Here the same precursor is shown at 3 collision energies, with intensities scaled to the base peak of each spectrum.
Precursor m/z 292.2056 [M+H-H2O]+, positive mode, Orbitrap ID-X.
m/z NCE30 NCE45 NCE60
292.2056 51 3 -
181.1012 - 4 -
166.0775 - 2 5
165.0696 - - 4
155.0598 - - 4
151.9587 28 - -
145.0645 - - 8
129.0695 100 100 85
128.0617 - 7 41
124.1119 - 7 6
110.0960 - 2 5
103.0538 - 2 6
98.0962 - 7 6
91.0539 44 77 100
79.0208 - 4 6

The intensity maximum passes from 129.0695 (C10H9+) at low energy to 91.0539 (C7H7+) at high energy.
Fragments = 129.0695 C10H9+; 128.0617 C10H8+; 91.0539 C7H7+
Formula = C21H27NO
Name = Diphenidol
Smiles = OC(CCCN1CCCCC1)(c1ccccc1)c1ccccc1
